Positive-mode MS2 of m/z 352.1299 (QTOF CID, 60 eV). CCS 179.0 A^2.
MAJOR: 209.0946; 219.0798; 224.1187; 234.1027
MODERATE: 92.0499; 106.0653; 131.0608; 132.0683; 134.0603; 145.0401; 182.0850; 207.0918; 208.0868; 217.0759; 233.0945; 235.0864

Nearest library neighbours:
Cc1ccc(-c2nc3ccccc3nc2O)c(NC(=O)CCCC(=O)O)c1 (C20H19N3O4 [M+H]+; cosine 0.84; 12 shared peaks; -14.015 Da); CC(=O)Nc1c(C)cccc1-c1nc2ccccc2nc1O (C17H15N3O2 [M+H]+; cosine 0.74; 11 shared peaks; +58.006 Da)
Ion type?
[M+H]+
Formula:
C19H17N3O4
Label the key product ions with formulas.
235.0864 C15H11N2O+; 234.1027 C15H12N3+; 224.1187 C14H14N3+; 217.0759 C15H9N2+; 207.0918 C14H11N2+; 134.0603 C8H8NO+; 131.0608 C8H7N2+; 106.0653 C7H8N+
What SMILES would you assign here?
Cc1ccc(-c2nc3ccccc3nc2O)c(NC(=O)CCC(=O)O)c1
